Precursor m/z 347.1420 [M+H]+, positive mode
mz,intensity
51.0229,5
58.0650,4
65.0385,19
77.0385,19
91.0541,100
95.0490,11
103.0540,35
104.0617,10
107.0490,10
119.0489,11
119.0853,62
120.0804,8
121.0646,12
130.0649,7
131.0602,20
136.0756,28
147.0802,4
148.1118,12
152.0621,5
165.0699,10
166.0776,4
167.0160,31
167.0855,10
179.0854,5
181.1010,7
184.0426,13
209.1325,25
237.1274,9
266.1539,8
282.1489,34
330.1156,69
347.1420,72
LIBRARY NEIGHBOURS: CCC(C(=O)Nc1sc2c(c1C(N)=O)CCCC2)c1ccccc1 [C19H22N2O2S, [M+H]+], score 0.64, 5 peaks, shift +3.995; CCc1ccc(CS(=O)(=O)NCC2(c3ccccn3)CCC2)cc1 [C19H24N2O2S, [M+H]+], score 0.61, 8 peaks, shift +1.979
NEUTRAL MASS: 346.1351
FORMULA: C18H22N2O3S
GROUPS: amide; sulfonamide; benzene ring
SMILES: CCC(C(=O)NCCc1ccc(S(N)(=O)=O)cc1)c1ccccc1
INSTRUMENT: Orbitrap ID-X, MSn scans merged into one pseudo-MS2
COLLISION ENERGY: NCE 20/30/40/60 merged
